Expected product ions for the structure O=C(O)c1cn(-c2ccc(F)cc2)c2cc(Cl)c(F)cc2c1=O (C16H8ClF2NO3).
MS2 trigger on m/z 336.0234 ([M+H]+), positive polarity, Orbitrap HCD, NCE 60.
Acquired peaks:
LARGE, >30%:
227.054 [C14H7F2N+],235.012,255.049 [C15H7F2NO+],290.018 [C15H7ClF2NO+],336.024 [C16H9ClF2NO3+]
MEDIUM, 5-30%:
239.054 [C15H7F2N+],262.023 [C14H7ClF2N+],274.023 [C15H7ClF2N+],318.013 [C16H7ClF2NO2+]
SMALL, <5%:
221.976 [C10H2ClFNO2+],226.047 [C14H6F2N+],242.017 [C14H6ClFN+]
